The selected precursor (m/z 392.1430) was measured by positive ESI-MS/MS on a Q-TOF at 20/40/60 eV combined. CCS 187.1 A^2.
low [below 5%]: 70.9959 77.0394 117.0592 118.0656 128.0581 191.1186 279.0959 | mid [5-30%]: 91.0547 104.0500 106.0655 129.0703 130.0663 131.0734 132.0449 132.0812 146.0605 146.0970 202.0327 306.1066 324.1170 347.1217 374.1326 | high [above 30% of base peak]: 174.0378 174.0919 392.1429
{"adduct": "[M+H]+", "formula": "C22H21N3O2S", "smiles": "O=C(Cc1csc(-c2ccccc2)n1)NCc1cccc(NC(=O)C2CC2)c1"}
